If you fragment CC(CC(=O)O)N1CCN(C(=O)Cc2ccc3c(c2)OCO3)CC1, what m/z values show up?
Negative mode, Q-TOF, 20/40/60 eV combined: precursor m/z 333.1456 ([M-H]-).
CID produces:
strong (>30%): 171.114 [C8H15N2O2-] 333.146 [C17H21N2O5-]
medium (5-30%): 134.039 [C8H6O2-] 247.108 [C13H15N2O3-]
weak (<5%): 105.034 [C7H5O-] 118.029 [C7H4NO-] 133.029 [C8H5O2-] 174.057 [C10H8NO2-]
Collision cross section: 173.9
